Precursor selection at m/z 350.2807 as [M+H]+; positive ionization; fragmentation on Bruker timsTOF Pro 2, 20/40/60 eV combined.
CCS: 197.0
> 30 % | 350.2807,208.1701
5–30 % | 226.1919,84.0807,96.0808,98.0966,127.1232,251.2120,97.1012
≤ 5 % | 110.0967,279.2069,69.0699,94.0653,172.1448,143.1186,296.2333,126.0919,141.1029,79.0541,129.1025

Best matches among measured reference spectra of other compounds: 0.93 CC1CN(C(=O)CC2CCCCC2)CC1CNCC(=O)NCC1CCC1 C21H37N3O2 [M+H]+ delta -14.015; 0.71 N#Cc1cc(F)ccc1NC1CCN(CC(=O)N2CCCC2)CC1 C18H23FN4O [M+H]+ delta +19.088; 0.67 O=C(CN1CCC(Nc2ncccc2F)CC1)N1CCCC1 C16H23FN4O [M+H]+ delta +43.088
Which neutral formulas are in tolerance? C13H35N9S (-0.5 ppm), C20H35N3O2 (+1.4 ppm), C18H40NO3P (-3.3 ppm), C18H34F3N3 (+8.4 ppm), C15H33F2N7 (-9.0 ppm); 11 CHNOPSFCl formulas within 10 ppm
Deduce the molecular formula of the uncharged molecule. C20H35N3O2
What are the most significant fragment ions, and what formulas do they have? 251.2120 C15H27N2O+, 226.1919 C12H24N3O+, 208.1701 C13H22NO+, 127.1232 C7H15N2+, 98.0966 C6H12N+, 97.1012 C7H13+, 96.0808 C6H10N+, 84.0807 C5H10N+
Structure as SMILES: CC1CN(C(=O)CC2CCCCC2)CC1CNCC(=O)NCC1CC1
